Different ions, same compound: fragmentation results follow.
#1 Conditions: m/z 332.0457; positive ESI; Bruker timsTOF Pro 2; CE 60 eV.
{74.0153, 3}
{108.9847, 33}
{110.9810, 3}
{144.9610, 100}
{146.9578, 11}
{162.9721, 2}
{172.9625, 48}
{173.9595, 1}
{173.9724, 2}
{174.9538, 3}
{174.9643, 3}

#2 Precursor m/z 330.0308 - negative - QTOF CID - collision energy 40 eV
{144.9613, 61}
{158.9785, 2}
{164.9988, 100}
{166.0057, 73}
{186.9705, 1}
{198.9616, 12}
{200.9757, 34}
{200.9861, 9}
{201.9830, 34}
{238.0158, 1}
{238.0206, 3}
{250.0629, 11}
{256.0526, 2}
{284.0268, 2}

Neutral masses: 331.0384 from 332.0457 as [M+H]+; 331.0381 from 330.0308 as [M-H]-.
- Formula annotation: C14H15Cl2NO4
- Which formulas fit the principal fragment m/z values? from the [M+H]+ precursor, 144.9610 C6H3Cl2+, 108.9847 C6H2Cl+, 74.0153 C6H2+
- Suggested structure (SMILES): O=C(O)CN(C(=O)c1ccc(Cl)c(Cl)c1)C1CCOCC1
- Name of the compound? 2-[1-(3,4-dichlorophenyl)-N-(oxan-4-yl)formamido]acetic acid
